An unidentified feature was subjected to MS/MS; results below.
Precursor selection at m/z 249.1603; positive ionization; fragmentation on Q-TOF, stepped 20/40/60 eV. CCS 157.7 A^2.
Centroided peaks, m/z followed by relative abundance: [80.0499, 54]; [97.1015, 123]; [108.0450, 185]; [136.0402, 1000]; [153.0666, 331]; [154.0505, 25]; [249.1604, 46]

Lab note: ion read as [M+H]+, so M = 249.1603 - 1.0073 = 248.1530 Da.
A 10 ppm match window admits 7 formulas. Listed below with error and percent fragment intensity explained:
C7H20N8S -0.6 ppm, 88%
C14H20N2O2 +2.2 ppm, 99%
C9H21ClN6 +5.6 ppm, 37%
C14H20N2O2 (+2.2 ppm, RDBE 6) gives the best fit to the product ions.
Fragment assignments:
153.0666 C7H9N2O2+, loss of C7H12
136.0402 C7H6NO2+, loss of C7H15N
108.0450 C6H6NO+, loss of C8H15NO
97.1015 C7H13+, loss of C7H8N2O2
80.0499 C5H6N+, loss of C9H15NO2
Parts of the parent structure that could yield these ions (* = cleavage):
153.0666 *NC(=O)c1ncoc1C1CC1
136.0402 *C(=O)c1ncoc1C1CC1
108.0450 *c1ncoc1C1CC1
97.1015 *C(C)C1CCCC1
Solution: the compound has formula C14H20N2O2 and SMILES CC(NC(=O)c1ncoc1C1CC1)C1CCCC1.
